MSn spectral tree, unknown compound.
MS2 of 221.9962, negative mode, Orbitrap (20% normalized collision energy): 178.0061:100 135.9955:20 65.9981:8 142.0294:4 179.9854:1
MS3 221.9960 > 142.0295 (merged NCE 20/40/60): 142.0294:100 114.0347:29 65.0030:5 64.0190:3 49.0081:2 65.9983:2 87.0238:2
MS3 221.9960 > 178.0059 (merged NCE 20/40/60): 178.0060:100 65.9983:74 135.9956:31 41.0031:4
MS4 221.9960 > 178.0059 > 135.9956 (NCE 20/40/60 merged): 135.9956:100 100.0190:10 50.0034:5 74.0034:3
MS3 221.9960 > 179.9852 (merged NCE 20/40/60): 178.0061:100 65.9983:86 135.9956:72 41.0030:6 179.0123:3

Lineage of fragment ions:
C10H5ClNO3- -(CHClO2)-> C9H4NO-
C10H5ClNO3- -(CO2)-> C9H5ClNO- -(C2H2O)-> C7H3ClN-
C10H5ClNO3- -(C2H2O)-> C8H3ClNO2-
Question: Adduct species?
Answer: [M-H]-
Question: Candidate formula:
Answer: C10H6ClNO3
Question: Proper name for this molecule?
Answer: 5-(4-chlorophenyl)-1,2-oxazole-4-carboxylic acid
Question: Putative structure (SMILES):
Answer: O=C(O)c1cnoc1-c1ccc(Cl)cc1
